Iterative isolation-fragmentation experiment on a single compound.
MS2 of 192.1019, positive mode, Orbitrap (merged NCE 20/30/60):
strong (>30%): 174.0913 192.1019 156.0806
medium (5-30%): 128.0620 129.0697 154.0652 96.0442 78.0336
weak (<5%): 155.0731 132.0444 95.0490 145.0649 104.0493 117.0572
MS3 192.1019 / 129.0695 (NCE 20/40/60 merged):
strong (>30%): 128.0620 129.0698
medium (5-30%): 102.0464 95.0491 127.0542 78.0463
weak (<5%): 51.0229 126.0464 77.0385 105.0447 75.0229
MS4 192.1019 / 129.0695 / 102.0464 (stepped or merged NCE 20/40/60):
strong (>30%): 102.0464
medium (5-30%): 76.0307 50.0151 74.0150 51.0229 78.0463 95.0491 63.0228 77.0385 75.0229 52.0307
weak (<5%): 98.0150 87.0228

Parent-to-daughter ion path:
C11H14NO2+, minus CH5NO2 gives C10H9+, minus C2H3 gives C8H6+
{"adduct": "[M+H]+", "formula": "C11H13NO2", "smiles": "O=C(O)c1ccccc1N1CCCC1"}
